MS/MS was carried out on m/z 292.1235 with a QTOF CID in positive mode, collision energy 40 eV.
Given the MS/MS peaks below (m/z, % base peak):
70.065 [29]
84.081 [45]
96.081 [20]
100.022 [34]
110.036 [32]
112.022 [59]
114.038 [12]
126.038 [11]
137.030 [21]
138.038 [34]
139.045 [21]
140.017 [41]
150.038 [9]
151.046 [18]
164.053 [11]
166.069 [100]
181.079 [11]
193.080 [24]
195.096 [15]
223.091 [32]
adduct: [M+H]+
formula: C13H17N5OS
smiles: Cc1csc(C2CCCCN2C(=O)Cn2cncn2)n1
name: 1-[2-(4-methyl-1,3-thiazol-2-yl)piperidin-1-yl]-2-(1H-1,2,4-triazol-1-yl)ethan-1-one
